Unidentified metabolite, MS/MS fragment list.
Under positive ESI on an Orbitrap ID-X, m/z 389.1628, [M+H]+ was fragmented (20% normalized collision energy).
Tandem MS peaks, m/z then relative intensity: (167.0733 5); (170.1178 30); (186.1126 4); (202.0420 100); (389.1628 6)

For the [M+H]+ case the neutral comes to 389.1628 - 1.0073 = 388.1555 Da.
53 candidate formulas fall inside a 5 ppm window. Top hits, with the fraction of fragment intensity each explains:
C21H25ClN2O3 +0.4 ppm, 100%
C16H22F2N4O5 -0.8 ppm, 100%
C20H25N2O4P +0.8 ppm, 100%
C10H23F2N8O4P +1.9 ppm, 100%
Candidates C21H25ClN2O3 and C16H22F2N4O5 share identical fragment coverage; final call C21H25ClN2O3 (+0.4 ppm, RDBE 10).
Fragment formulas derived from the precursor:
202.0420 C12H9ClN+, loss of C9H17NO3
186.1126 C9H16NO3+, loss of C12H10ClN
170.1178 C9H16NO2+, loss of C12H10ClNO
167.0733 C12H9N+, loss of C9H17ClNO3
Structural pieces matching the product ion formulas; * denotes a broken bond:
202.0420 *C(c1ccc(Cl)cc1)c1ccccn1
186.1126 *OC1CCN(CCCC(=O)O)CC1
170.1178 *C1CCN(CCCC(=O)O)CC1
167.0733 *c1ccc(C(*)c2ccccn2)cc1
Structure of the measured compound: Bepotastine, C21H25ClN2O3, O=C(O)CCCN1CCC(OC(c2ccc(Cl)cc2)c2ccccn2)CC1.
Class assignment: Benzylethers
